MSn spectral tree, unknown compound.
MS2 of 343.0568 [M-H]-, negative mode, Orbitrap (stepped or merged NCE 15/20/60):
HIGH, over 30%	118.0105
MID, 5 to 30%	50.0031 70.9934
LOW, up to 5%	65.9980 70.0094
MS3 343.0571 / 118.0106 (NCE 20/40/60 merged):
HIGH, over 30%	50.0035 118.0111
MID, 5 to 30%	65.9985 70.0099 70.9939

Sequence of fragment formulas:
C14H13F2N2O4S-, minus C10H11NO3S gives C4H2F2NO-
Which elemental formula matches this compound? C14H14F2N2O4S
Annotated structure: c1cc2c(cc1S(=O)(=O)NCc1cc(C(F)F)on1)CCCO2
